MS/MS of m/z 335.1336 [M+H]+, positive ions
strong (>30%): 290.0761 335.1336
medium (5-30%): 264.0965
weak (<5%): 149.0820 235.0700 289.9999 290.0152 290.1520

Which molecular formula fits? C16H19FN4OS. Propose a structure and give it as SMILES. CCNC(=O)N1CCCC(c2nnc(-c3ccccc3F)s2)C1. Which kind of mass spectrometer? Orbitrap ID-X. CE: NCE 20%.
